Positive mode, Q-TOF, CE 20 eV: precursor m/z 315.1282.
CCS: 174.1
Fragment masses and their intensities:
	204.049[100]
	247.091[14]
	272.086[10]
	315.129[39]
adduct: [M+H]+
formula: C16H18N4OS
smiles: COc1cccc(-c2nc(CNCCn3cccn3)cs2)c1
name: {[2-(3-methoxyphenyl)-1,3-thiazol-4-yl]methyl}[2-(1H-pyrazol-1-yl)ethyl]amine
